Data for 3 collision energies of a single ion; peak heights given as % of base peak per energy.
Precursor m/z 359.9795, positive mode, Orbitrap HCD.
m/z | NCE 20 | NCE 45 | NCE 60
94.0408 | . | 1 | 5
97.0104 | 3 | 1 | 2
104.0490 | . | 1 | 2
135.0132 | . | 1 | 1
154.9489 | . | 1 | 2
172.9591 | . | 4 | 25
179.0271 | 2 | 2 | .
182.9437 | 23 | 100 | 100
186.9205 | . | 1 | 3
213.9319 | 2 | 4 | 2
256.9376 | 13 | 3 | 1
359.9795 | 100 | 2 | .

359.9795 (C15H11BrN3OS+) dominates at low energy and 182.9437 (C7H4BrO+) at high energy.
ADDUCT: [M+H]+
FRAGMENTS: 182.9437 C7H4BrO+
FORMULA: C15H10BrN3OS
SMILES: O=C(Nc1nc(-c2ccccc2)ns1)c1cccc(Br)c1
